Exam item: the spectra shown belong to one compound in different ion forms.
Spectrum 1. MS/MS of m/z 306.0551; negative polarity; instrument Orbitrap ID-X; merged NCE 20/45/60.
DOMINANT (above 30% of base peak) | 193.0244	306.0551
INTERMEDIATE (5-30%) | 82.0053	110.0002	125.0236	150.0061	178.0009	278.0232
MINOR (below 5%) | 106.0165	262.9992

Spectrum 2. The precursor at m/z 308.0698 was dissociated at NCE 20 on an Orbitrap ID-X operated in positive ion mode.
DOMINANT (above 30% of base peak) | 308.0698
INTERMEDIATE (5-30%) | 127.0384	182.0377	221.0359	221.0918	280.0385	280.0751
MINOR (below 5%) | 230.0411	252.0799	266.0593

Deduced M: 307.0624 from 306.0551 as [M-H]-; 307.0625 from 308.0698 as [M+H]+.
Q: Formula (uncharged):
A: C13H13N3O4S
Q: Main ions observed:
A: from the [M+H]+ precursor, 280.0751 C12H14N3O3S+, 280.0385 C11H10N3O4S+, 182.0377 C7H8N3OS+, 127.0384 C6H7O3+
Q: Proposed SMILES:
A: COc1coc(C(=O)Nc2nnc(C3CCC3)s2)cc1=O
